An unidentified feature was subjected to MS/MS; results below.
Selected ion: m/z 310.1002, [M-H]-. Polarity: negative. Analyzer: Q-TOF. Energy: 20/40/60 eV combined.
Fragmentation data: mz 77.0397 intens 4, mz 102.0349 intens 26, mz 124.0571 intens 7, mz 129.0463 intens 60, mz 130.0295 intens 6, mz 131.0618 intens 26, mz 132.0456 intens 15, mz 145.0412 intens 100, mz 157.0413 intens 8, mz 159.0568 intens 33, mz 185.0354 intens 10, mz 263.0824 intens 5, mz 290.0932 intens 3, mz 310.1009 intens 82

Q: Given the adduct [M-H]-, what is the neutral mass? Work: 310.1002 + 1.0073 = 311.1075 Da.
Accurate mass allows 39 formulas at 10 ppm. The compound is C17H14FN3O2 (+1.5 ppm, 12 rings plus double bonds).
Sub-formulas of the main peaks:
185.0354 C10H5N2O2-, loss of C7H8FN
159.0568 C9H7N2O-, loss of C8H6FNO
157.0413 C9H5N2O-, loss of C8H8FNO
145.0412 C8H5N2O-, loss of C9H8FNO
132.0456 C8H6NO-, loss of C9H7FN2O
131.0618 C8H7N2-, loss of C9H6FNO2
129.0463 C8H5N2-, loss of C9H8FNO2
124.0571 C7H7FN-, loss of C10H6N2O2
102.0349 C7H4N-, loss of C10H9FN2O2
The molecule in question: N-(2-fluoro-3-methylphenyl)-2-(4-oxo-1,4-dihydrocinnolin-1-yl)acetamide (C17H14FN3O2), SMILES Cc1cccc(NC(=O)Cn2ncc(=O)c3ccccc32)c1F.
